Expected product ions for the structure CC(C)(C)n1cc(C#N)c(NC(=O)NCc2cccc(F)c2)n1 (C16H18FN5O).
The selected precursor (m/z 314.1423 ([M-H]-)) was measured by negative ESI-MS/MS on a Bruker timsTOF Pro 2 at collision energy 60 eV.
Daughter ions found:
- MAJOR, 30-100%: 133.015 [C5HN4O-]
- MODERATE, 5-30%: 90.009 [C4N3-], 106.029, 107.037, 185.053
- MINOR, 0-5%: 135.049 [C8H6FN-]
CCS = 184.7
